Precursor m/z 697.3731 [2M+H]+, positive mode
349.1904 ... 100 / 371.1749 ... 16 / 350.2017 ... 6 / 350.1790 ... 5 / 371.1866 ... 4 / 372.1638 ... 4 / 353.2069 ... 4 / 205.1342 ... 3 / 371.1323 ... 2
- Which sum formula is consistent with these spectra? C22H24N2O2
- Exercise: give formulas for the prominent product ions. 349.1904 C22H25N2O2+
- Detected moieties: amide; benzene ring; pyrrolidine
- 2D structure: CN(C(=O)C1CCN(C(=O)C2CC2c2ccccc2)C1)c1ccccc1
- Which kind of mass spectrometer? Bruker timsTOF Pro 2
- CE: 20 eV
- Collision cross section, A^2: 266.9
